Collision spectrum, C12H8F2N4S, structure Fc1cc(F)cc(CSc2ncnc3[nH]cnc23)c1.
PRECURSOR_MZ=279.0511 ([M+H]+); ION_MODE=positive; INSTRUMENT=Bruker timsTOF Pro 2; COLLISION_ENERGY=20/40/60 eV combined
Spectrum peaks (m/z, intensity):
97.9943:3 101.0208:12 107.0305:9 125.0053:13 127.0365:99 152.0163:23 220.0700:3 279.0518:100
CCS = 162.5
